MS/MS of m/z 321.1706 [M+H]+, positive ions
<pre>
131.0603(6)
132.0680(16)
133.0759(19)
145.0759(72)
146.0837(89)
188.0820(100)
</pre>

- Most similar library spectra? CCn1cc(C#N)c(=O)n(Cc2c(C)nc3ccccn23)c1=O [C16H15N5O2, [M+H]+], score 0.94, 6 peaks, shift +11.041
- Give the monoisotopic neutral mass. 320.1637
- Deduce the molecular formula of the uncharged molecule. C19H20N4O
- Major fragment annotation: 188.0820 C10H10N3O+, 146.0837 C9H10N2+, 145.0759 C9H9N2+, 133.0759 C8H9N2+, 132.0680 C8H8N2+, 131.0603 C8H7N2+
- Which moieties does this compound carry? urea; benzene ring; pyridine; imidazole
- Canonical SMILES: Cc1nc2ccccn2c1CNC(=O)NCC1Cc2ccccc21
- Instrument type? Orbitrap ID-X
- Which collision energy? NCE 60%
